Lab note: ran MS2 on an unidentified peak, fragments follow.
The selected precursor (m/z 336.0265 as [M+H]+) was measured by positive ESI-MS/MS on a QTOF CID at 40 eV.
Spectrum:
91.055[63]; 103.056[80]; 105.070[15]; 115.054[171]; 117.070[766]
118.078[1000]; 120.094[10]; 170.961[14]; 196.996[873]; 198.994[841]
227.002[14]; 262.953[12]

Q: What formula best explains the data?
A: C12H18BrNO3S
Q: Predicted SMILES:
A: Cc1cc(C)c(S(=O)(=O)NCCCO)c(C)c1Br
